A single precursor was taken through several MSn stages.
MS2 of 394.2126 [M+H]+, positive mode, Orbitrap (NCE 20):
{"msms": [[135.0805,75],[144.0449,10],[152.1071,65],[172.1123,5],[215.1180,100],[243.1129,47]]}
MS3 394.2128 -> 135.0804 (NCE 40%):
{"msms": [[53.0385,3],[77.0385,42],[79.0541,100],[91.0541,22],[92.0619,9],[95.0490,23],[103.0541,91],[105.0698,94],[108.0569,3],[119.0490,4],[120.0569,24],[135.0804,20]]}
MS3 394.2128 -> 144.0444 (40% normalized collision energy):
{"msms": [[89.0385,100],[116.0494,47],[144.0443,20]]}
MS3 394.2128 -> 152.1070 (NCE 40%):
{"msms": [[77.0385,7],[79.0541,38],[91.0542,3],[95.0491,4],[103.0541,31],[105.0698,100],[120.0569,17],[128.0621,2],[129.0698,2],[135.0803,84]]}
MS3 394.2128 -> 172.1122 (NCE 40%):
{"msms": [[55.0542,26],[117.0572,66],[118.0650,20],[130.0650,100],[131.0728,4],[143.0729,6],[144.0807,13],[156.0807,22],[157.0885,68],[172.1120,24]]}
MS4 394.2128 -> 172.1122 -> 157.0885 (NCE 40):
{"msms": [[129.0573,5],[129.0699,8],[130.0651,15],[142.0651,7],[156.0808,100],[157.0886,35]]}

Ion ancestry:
C23H28N3O3+ -(C14H17N3O2)-> C9H11O+
C23H28N3O3+ -(C14H22N2O2)-> C9H6NO+
C23H28N3O3+ -(C14H14N2O2)-> C9H14NO+
C23H28N3O3+ -(C11H14N2O3)-> C12H14N+ -(CH3)-> C11H11N+
{"formula": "C23H27N3O3", "class": "Carboxylic acids and derivatives", "smiles": "c1cc(OC)ccc1CCNC(=O)C(NC(=O)c1cc2ccccc2[nH]1)C(C)C", "name": "EiM08-08651"}
